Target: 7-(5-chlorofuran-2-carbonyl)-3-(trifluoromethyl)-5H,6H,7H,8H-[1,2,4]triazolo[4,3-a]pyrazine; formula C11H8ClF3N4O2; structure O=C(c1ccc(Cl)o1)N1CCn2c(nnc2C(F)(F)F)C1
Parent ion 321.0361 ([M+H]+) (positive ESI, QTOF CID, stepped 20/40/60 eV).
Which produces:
below 5%: m/z 100.9793; 191.0546
5-30%: m/z 72.9848
above 30% of base peak: m/z 128.9744; 321.0368
